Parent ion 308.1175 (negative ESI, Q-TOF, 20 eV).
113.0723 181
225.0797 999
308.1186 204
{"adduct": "[M-H]-", "candidate_formulas": "C15H20ClN3O2 (+1.2 ppm), C7H18F3N5O5 (-4.0 ppm), C11H16ClN9 (+9.9 ppm); 34 CHNOPSFCl formulas within 10 ppm", "formula": "C15H20ClN3O2", "fragments": "225.0797 C11H14ClN2O-, 113.0723 C5H9N2O-", "smiles": "CC(C)(NCC(=O)NC(=O)NC1CC1)c1cccc(Cl)c1"}
